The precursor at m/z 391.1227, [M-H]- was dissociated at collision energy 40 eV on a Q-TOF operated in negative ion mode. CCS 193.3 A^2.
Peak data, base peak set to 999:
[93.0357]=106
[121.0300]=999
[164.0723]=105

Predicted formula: C20H22ClFN2O3. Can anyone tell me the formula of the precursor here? C20H21ClFN2O3-. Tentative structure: CC(C)(CNC(=O)N1CCOc2cc(O)ccc2C1)c1ccc(F)cc1Cl. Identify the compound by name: N-[2-(2-chloro-4-fluorophenyl)-2-methylpropyl]-8-hydroxy-2,3,4,5-tetrahydro-1,4-benzoxazepine-4-carboxamide.
